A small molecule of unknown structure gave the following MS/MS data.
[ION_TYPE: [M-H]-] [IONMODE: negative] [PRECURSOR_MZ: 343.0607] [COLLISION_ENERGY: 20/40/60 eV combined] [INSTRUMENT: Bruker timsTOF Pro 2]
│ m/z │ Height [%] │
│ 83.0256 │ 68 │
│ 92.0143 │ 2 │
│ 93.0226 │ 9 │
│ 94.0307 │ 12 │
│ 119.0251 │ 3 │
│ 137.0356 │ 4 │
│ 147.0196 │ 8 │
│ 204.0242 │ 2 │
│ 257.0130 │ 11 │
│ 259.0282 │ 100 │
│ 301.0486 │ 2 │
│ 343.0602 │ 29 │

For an [M-H]- ion, the uncharged species has mass 343.0607 + 1.0073 = 344.0680 Da.
Mass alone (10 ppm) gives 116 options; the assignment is C16H13ClN4O3, error +1.0 ppm, RDBE 12.
Going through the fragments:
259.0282 C13H8ClN2O2-, loss of C3H4N2O
147.0196 C7H3N2O2-, loss of C9H9ClN2O
137.0356 C6H5N2O2-, loss of C10H7ClN2O
119.0251 C6H3N2O-, loss of C10H9ClN2O2
94.0307 C5H4NO-, loss of C11H8ClN3O2
83.0256 C3H3N2O-, loss of C13H9ClN2O2
Q: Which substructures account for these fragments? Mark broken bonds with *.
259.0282 *C(NC(=O)c1cncc(O)c1)c1ccc(Cl)cc1
147.0196 *C(*)NC(=O)c1cncc(O)c1
137.0356 *NC(=O)c1cncc(O)c1
119.0251 *NC(=O)c1cncc(*)c1
Record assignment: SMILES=Cc1nc(C(NC(=O)c2cncc(O)c2)c2ccc(Cl)cc2)no1; formula=C16H13ClN4O3
